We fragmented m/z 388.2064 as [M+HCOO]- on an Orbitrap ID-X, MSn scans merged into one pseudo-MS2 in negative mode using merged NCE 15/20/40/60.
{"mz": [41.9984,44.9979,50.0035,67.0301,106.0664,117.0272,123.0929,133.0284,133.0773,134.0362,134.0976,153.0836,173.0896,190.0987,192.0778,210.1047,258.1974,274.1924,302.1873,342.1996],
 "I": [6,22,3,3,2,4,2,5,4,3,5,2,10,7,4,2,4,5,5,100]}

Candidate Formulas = C12H25N9O3 (+0.5 ppm), C17H27F2N3O2 (+3.1 ppm), C17H30FN3OS (-3.4 ppm), C10H30N7O4P (-4.3 ppm); 14 CHNOPSFCl formulas within 5 ppm
Formula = C17H27F2N3O2
Smiles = CC(C)Cn1ncc(C(=O)NCC2(O)CCCCCC2)c1C(F)F
